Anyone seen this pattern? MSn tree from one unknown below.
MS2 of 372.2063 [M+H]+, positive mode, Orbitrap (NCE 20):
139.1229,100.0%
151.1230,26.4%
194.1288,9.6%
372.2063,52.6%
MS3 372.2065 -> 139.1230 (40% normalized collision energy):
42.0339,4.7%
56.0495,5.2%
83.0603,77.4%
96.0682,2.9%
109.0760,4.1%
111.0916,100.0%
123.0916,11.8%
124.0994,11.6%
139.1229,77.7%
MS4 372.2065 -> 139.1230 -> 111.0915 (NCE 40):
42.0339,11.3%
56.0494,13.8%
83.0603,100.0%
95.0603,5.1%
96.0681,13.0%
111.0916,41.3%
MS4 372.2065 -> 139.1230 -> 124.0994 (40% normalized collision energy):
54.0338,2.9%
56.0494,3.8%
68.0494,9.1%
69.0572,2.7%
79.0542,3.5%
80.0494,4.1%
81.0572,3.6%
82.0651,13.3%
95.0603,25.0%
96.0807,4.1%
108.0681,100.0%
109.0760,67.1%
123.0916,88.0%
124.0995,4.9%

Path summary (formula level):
C16H30N5O3S+ -(C8H15N3O3S)-> C8H15N2+ -(C2H4)-> C6H11N2+
C16H30N5O3S+ -(C8H15N3O3S)-> C8H15N2+ -(CH3)-> C7H12N2+
formula	C16H29N5O3S
smiles	CCc1nn(C)c(CC)c1CNC(=O)N1CCC(CS(N)(=O)=O)CC1
